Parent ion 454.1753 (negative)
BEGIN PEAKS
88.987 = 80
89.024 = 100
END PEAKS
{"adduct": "[M+Cl]-", "formula": "C21H29N3O6", "smiles": "CCOC(=O)C1CCN(C(=O)NC2CC(=O)N(c3ccc(OC)c(OC)c3)C2)CC1", "instrument": "Orbitrap ID-X", "collision_energy": "NCE 20%"}
